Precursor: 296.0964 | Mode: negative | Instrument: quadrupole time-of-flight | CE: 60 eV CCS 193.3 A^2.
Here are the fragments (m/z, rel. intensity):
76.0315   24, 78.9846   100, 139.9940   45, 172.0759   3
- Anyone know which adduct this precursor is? [M-H]-
- What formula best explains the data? C14H19NO4S
- Structural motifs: amide; sulfone; benzene ring
- Proposed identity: N-(2,3-dimethyloxolan-3-yl)-4-methanesulfonylbenzamide
- Enter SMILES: CC1OCCC1(C)NC(=O)c1ccc(S(C)(=O)=O)cc1
